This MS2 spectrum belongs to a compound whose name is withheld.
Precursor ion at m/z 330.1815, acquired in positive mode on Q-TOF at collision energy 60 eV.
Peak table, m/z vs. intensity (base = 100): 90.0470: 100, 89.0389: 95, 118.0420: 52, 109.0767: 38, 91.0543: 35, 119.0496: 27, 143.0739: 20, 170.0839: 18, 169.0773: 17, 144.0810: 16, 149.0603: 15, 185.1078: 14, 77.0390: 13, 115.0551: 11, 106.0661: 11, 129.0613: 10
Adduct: [M+H]+
Formula: C18H23N3O3
Smiles: COC(=O)C(C)(C)NC(=O)c1cccc(Cn2nc(C)cc2C)c1
Name: methyl 2-({3-[(3,5-dimethyl-1H-pyrazol-1-yl)methyl]phenyl}formamido)-2-methylpropanoate
